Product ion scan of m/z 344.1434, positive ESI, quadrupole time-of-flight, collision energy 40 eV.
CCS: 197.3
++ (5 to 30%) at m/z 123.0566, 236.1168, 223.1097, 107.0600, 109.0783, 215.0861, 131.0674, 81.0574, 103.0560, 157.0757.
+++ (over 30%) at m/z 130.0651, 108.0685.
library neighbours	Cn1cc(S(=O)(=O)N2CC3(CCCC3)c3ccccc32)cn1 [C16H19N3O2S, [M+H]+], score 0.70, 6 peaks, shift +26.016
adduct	[M+H]+
candidate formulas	C15H22FN3O3S (-1.4 ppm), C18H21N3O2S (+2.0 ppm), C15H25ClF3NS (+3.8 ppm); 60 CHNOPSFCl formulas within 10 ppm
formula	C18H21N3O2S
fragments	236.1168 C15H14N3+, 130.0651 C9H8N+, 108.0685 C6H8N2+, 107.0600 C6H7N2+
smiles	c1ccc(C#N)cc1C(C)Nc1cccc(NS(=O)(=O)CCC)c1
name	N-(3-{[1-(3-cyanophenyl)ethyl]amino}phenyl)propane-1-sulfonamide
